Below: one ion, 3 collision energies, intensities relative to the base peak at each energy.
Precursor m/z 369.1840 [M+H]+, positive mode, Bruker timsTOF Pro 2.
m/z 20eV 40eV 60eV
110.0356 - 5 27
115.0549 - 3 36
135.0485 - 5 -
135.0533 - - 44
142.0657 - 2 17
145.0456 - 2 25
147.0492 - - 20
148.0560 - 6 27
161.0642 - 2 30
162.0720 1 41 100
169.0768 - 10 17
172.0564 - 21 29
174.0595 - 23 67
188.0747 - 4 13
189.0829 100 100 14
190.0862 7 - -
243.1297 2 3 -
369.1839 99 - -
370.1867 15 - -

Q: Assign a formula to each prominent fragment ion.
189.0829 C11H10FN2+; 188.0747 C11H9FN2+; 174.0595 C10H7FN2+; 172.0564 C11H7FN+; 110.0356 C4H4N3O+
Which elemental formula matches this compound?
C19H21FN6O
Top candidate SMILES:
Cn1cnc(C(=O)N2Cc3cnn(-c4ccc(F)cc4)c3CC(C)(C)C2)n1
